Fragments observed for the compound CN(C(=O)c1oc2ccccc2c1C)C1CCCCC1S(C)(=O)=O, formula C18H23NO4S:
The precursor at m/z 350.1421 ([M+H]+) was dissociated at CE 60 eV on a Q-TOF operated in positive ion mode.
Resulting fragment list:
159.0446 (100) <C10H7O2+>
131.0495 (13) <C9H7O+>
115.0546 (10) <C9H7+>
103.0544 (89) <C8H7+>
102.0463 (4) <C8H6+>
81.0700 (3) <C6H9+>
77.0386 (33) <C6H5+>
CCS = 177.9
